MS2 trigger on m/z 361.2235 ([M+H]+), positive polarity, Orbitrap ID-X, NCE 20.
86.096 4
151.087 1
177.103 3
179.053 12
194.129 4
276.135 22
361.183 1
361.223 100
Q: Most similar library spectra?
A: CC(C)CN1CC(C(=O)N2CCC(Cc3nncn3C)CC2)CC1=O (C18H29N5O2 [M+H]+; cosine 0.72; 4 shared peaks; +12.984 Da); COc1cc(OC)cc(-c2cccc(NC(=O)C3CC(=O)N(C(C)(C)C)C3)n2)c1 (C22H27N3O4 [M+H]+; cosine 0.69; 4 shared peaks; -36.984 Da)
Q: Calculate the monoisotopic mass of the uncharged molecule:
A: 360.2161
Q: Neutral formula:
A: C19H28N4O3
Q: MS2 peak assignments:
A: 276.135 C14H18N3O3+; 194.129 C10H16N3O+; 177.103 C10H13N2O+; 86.096 C5H12N+
Q: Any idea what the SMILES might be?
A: O=C1CC(C(=O)N2CCN(c3cc(OC)ccn3)CC2)CN1CC(C)C
